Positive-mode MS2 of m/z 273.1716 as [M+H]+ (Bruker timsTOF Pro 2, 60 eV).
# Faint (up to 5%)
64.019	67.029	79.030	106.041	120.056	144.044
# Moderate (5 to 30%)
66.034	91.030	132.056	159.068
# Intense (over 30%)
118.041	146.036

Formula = C15H20N4O
Groups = amide; imidazole; pyrimidine
Smiles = CC1CCCCC1N(C)C(=O)c1cn2cccnc2n1
